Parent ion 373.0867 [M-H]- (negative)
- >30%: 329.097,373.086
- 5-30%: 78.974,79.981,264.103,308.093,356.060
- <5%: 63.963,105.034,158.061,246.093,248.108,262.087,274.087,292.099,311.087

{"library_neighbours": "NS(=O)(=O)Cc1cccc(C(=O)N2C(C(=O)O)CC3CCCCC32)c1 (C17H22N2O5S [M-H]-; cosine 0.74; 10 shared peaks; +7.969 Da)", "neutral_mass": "374.0936", "candidate_formulas": "C13H17Cl2FN8 (+0.7 ppm), C18H18N2O5S (+0.9 ppm), C11H16ClFN10S (-3.5 ppm); 148 CHNOPSFCl formulas within 10 ppm", "formula": "C18H18N2O5S", "precursor_ion": "C18H17N2O5S-", "neutral_losses": "H3N (ammonia) to 356.060; CO2 (carbon dioxide) to 329.097", "groups": "carboxylic acid; amide; sulfonamide; benzene ring", "smiles": "NS(=O)(=O)Cc1cccc(C(=O)N2Cc3ccccc3CC2C(=O)O)c1", "instrument": "Bruker timsTOF Pro 2", "collision_energy": "stepped 20/40/60 eV", "ccs": "182.7"}
